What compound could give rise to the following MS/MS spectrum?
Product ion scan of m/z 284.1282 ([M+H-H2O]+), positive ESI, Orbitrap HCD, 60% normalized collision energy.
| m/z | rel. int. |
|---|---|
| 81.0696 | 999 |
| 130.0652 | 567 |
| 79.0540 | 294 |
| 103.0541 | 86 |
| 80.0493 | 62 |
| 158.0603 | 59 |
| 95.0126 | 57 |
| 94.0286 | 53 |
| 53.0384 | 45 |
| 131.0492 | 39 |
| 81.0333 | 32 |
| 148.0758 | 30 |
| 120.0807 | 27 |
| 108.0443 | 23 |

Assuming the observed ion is [M+H-H2O]+, M is 284.1282 + 17.0033 = 301.1315 Da.
For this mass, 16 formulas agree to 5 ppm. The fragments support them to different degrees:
C17H19NO4 +0.3 ppm, 100%
C10H19N7O2S -2.0 ppm, 98%
C12H20ClN5O2 +3.1 ppm, 95%
C14H20FNO5 -3.5 ppm, 97%
C11H20N5O3P +3.7 ppm, 100%
Tie-break: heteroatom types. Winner C17H19NO4 (+0.3 ppm, RDBE 9); runner-up C11H20N5O3P needs more element kinds.
Major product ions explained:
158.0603 C10H8NO+, loss of C7H10O2
130.0652 C9H8N+, loss of C8H10O3
103.0541 C8H7+, loss of C9H11NO3
95.0126 C5H3O2+, loss of C12H15NO
94.0286 C5H4NO+, loss of C12H14O2
81.0696 C6H9+, loss of C11H9NO3
80.0493 C5H6N+, loss of C12H12O3
79.0540 C6H7+, loss of C11H11NO3
53.0384 C4H5+, loss of C13H13NO3
Each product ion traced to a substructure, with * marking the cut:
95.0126 *c1ccc(C(*)O)o1
81.0696 *C1CC=CCC1
79.0540 *C1CC=CCC1
All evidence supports C17H19NO4 with the connectivity O=C(NCC(O)c1ccc(-c2ccco2)o1)C1CC=CCC1.
